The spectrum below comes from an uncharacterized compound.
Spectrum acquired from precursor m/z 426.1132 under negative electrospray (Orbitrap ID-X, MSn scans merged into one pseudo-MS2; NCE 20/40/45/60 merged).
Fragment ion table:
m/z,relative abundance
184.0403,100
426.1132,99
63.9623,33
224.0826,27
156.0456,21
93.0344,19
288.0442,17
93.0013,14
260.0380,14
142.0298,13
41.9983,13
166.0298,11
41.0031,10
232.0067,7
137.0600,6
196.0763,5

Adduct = [M-H]-
Fragments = 288.0442 C13H10N3O3S-; 93.0344 C6H5O-; 93.0013 C2H5O2S-; 63.9623 O2S-; 41.9983 CNO-
Formula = C21H21N3O5S
Rdbe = 13
Smiles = CCS(=O)(=O)c1ccc(-c2ccc(NC(=O)c3c(OC)cccc3OC)cc2)nn1
